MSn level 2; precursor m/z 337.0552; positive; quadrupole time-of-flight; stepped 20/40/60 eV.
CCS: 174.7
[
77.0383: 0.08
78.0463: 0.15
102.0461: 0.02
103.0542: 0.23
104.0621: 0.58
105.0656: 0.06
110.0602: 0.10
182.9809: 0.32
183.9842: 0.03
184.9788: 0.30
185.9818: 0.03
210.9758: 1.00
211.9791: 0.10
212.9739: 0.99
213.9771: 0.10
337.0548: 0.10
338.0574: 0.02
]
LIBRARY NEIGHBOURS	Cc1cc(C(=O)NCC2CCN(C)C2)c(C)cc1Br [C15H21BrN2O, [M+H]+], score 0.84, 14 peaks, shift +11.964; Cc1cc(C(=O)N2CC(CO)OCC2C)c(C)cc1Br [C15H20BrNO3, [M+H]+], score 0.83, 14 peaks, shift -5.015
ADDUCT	[M+H]+
FORMULA	C15H17BrN2O2
FRAGMENTS	210.9758 C9H8BrO+; 182.9809 C8H8Br+; 110.0602 C6H8NO+; 104.0621 C8H8+; 103.0542 C8H7+
DIAGNOSTIC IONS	77.0383 = phenyl
NAME	4-bromo-N-[(4,5-dimethyl-1,3-oxazol-2-yl)methyl]-2,5-dimethylbenzamide
SMILES	Cc1cc(C(=O)NCc2nc(C)c(C)o2)c(C)cc1Br
